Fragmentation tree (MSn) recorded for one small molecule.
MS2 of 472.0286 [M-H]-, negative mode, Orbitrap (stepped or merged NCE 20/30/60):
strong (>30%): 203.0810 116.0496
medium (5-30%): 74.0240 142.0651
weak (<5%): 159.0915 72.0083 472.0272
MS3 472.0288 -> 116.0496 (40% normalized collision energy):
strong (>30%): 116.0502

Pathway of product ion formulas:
C22H16Cl2N3O3S- -(C14H10Cl2N2O3S)-> C8H6N-
formula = C22H17Cl2N3O3S
smiles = O=C(Cc1csc(-c2c(Cl)cccc2Cl)n1)NC(Cc1c[nH]c2ccccc12)C(=O)O
